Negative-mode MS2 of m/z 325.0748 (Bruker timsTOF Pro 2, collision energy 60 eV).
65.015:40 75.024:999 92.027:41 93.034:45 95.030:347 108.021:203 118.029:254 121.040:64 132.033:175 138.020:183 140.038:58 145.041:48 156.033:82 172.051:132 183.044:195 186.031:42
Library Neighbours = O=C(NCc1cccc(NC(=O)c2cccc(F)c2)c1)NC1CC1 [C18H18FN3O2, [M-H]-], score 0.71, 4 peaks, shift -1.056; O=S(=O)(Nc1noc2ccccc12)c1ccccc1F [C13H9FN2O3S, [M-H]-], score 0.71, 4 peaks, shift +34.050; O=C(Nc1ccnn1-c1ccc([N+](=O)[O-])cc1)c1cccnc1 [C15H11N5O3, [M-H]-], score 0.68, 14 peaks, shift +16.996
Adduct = [M-H]-
Formula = C16H11FN4O3
Smiles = O=C(Nc1ccnn1-c1ccc([N+](=O)[O-])cc1)c1ccccc1F
Name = 2-fluoro-N-[1-(4-nitrophenyl)-1H-pyrazol-5-yl]benzamide
